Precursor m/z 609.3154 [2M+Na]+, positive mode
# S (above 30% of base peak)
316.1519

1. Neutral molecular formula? C16H23NO4
2. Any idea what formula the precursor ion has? C32H46N2NaO8+
3. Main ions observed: 316.1519 C16H23NNaO4+
4. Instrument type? Bruker timsTOF Pro 2
5. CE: 40 eV
6. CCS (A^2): 254.7
